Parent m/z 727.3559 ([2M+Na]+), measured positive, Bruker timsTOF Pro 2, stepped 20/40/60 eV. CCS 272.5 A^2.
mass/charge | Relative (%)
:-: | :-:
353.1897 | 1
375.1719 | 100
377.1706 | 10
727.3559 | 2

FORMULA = C18H28N2O3S
